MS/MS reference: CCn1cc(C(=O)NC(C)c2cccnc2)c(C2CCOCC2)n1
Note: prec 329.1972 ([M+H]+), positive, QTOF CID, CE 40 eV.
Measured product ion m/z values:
Intense (> 30 %): 106.0657, 161.1083
Moderate (5–30 %): 133.0771, 135.0929, 149.1083, 151.1241, 163.0876, 163.1240, 177.1033, 179.1189, 189.1036, 207.1158
